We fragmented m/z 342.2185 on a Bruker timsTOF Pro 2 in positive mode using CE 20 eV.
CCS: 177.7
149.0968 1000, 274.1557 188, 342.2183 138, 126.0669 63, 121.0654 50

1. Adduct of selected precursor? [M+H]+
2. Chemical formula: C20H27N3O2
3. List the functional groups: amide; methoxy; benzene ring; pyrazole
4. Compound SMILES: COc1ccc(CC(C)N(C)C(=O)c2ccnn2C2CCCC2)cc1
5. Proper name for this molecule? 1-cyclopentyl-N-[1-(4-methoxyphenyl)propan-2-yl]-N-methyl-1H-pyrazole-5-carboxamide
